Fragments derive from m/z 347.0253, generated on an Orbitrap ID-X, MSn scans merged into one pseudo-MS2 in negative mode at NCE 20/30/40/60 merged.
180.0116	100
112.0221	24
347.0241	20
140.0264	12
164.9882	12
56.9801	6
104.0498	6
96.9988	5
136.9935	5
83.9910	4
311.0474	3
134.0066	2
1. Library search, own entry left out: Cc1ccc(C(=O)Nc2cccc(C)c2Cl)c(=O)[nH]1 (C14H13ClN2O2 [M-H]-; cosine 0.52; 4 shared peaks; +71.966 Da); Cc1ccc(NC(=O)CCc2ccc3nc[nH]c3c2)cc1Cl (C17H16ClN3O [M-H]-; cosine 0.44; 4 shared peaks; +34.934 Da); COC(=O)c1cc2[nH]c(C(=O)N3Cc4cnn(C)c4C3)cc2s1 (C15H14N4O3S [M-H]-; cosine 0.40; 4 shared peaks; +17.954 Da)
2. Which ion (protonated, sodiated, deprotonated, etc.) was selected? [M-H]-
3. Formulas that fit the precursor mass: C10H14ClN6O2PS (+0.2 ppm), C16H13ClN2O3S (-2.8 ppm), C9H12F4N4O2S2 (-3.5 ppm), C24H9ClO (-4.6 ppm); 68 CHNOPSFCl formulas within 5 ppm
4. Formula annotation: C16H13ClN2O3S
5. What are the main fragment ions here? 311.0474 C16H11N2O3S-; 180.0116 C8H6NO2S-; 140.0264 C7H7ClN-; 104.0498 C7H6N-
6. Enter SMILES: Cc1ccc(NC(=O)c2c(O)c3sccc3n(C)c2=O)c(Cl)c1
